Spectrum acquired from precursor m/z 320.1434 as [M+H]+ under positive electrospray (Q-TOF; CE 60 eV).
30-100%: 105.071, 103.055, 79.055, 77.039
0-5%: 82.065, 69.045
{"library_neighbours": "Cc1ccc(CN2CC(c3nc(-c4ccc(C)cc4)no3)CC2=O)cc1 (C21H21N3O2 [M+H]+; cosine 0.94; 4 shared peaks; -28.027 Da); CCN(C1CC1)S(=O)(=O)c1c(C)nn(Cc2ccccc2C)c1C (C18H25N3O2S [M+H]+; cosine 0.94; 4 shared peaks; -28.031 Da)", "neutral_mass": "319.1354", "formula": "C16H21N3O2S", "fragments": "105.071 C8H9+; 103.055 C8H7+; 82.065 C5H8N+; 77.039 C6H5+; 69.045 C3H5N2+", "rdbe": "8", "smiles": "Cc1ccc(S(=O)(=O)N2CCC(n3ccnc3)CC2)c(C)c1"}
